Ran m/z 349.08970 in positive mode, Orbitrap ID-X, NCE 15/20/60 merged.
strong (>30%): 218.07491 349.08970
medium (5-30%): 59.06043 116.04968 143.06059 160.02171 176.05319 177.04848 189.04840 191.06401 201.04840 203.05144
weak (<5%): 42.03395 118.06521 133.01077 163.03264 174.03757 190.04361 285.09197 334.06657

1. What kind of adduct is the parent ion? [M+H]+
2. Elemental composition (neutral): C14H16N6OS2
3. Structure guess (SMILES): C[S+]([O-])c1nncn1Cc1nc(N)c2c3c(sc2n1)CCCC3
